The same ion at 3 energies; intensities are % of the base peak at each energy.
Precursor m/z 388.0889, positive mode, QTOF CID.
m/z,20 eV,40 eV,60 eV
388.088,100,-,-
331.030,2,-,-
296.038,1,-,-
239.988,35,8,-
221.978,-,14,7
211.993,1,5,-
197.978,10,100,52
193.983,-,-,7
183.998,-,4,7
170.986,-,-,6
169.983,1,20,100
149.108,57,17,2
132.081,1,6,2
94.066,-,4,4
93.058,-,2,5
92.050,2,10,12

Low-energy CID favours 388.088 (C19H19ClN3O2S+), whereas high-energy CID favours 169.983 (C7H5ClNS+).
1. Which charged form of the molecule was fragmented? [M+H]+
2. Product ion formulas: 239.988 C10H7ClNO2S+; 221.978 C10H5ClNOS+; 197.978 C8H5ClNOS+; 169.983 C7H5ClNS+; 149.108 C9H13N2+; 92.050 C6H6N+
3. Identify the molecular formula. C19H18ClN3O2S
4. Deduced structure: C1CC1N(Cc1cccnc1)C(=O)CC1Sc2ccc(Cl)cc2NC1=O
